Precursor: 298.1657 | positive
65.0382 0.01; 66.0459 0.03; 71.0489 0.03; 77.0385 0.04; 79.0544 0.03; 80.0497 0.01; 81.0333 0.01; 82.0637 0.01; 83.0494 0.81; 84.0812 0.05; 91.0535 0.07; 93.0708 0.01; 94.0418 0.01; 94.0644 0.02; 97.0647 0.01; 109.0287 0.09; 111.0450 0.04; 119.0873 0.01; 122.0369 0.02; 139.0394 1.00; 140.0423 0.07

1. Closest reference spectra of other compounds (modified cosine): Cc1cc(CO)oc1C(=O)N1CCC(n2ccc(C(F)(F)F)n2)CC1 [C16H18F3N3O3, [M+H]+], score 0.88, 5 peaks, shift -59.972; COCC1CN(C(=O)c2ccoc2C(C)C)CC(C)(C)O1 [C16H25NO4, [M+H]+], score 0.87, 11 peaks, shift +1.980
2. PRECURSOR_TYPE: [M+H]+
3. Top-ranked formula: C15H23NO5
4. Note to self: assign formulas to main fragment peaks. 139.0394 C7H7O3+, 109.0287 C6H5O2+, 83.0494 C5H7O+
5. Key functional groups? amide, alcohol, methoxy, morpholine, furan
6. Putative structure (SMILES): COCC1CN(C(=O)c2oc(CO)cc2C)CC(C)(C)O1
7. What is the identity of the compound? {5-[6-(methoxymethyl)-2,2-dimethylmorpholine-4-carbonyl]-4-methylfuran-2-yl}methanol
8. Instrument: Bruker timsTOF Pro 2
9. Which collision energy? 60 eV
10. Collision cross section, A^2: 166.6
